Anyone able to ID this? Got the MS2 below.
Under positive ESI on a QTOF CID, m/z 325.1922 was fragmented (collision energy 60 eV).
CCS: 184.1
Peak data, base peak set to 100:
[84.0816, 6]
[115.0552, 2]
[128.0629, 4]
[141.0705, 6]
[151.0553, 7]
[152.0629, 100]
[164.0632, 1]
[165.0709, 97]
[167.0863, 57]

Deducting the [M+H]+ adduct from the precursor gives 325.1922 - 1.0073 = 324.1849 Da.
Elemental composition C20H24N2O2 (+3.5 ppm, RDBE 10), picked from 26 formulas within 10 ppm.
Major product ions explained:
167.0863 C13H11+, loss of C7H14N2O2
165.0709 C13H9+, loss of C7H16N2O2
84.0816 C5H10N+, loss of C15H15NO2; tetrahydropyridinium (piperidine type)
So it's O=C(COC1CCNCC1)NC(c1ccccc1)c1ccccc1, which fits C20H24N2O2.
